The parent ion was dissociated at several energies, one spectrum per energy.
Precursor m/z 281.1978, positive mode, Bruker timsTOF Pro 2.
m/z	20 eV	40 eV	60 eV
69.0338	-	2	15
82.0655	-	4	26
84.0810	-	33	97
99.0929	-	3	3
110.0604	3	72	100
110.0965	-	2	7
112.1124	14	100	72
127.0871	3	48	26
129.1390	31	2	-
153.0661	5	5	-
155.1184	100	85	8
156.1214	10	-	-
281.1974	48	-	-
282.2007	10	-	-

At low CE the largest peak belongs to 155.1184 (C8H15N2O+); by high CE, 110.0604 (C6H8NO+) is largest.
{"adduct": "[M+H]+", "fragments": "155.1184 C8H15N2O+, 129.1390 C7H17N2+, 127.0871 C6H11N2O+, 112.1124 C7H14N+, 110.0604 C6H8NO+, 84.0810 C5H10N+, 82.0655 C5H8N+, 69.0338 C4H5O+", "formula": "C14H24N4O2", "smiles": "CCN1CCCC1CNC(=O)NCc1nc(C)c(C)o1"}
